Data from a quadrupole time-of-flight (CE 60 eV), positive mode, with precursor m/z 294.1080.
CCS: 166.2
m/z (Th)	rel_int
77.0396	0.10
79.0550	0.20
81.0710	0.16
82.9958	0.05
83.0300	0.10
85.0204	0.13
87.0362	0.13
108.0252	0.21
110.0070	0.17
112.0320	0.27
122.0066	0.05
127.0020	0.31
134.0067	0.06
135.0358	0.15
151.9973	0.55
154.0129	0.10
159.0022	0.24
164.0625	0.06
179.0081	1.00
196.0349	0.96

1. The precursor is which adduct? [M+H]+
2. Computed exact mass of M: 293.0998
3. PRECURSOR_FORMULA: C14H17FN3OS+
4. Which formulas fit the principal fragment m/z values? 196.0349 C8H7FN3S+, 179.0081 C8H4FN2S+, 112.0320 C4H3FN3+
5. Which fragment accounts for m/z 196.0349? C8H7FN3S+
6. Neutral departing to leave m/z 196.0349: C6H10O
7. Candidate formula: C14H16FN3OS
8. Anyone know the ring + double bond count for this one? 8
9. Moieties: alcohol; thiophene; pyrimidine; aryl fluoride
10. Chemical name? [(1R,3S)-3-{[5-fluoro-4-(thiophen-3-yl)pyrimidin-2-yl]amino}cyclopentyl]methanol
11. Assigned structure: OCC1CCC(Nc2ncc(F)c(-c3ccsc3)n2)C1
